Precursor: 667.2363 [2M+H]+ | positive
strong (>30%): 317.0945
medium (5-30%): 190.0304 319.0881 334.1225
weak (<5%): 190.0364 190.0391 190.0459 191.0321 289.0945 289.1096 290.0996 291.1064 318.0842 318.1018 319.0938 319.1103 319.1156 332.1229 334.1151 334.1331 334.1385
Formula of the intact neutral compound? C16H19N3O3S. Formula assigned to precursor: C32H39N6O6S2+. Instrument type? Bruker timsTOF Pro 2. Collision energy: 40 eV. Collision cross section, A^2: 232.4.
